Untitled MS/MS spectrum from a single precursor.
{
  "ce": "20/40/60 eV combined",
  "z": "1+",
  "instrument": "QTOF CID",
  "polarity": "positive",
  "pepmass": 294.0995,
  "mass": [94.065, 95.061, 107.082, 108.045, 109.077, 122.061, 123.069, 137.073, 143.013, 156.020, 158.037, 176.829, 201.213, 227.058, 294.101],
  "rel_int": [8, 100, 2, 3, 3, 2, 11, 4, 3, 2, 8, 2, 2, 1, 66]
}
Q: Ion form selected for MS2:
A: [M+H]+
Q: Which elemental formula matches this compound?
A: C14H16ClN3O2
Q: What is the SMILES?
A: COc1cc(NC(=O)CCc2cnn(C)c2)ccc1Cl
Q: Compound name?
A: N-(4-chloro-3-methoxyphenyl)-3-(1-methyl-1H-pyrazol-4-yl)propanamide
